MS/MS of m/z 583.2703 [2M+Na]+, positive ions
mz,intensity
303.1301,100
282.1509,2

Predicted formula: C12H19F3N2O2. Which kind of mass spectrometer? Bruker timsTOF Pro 2. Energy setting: 40 eV. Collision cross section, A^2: 219.1.
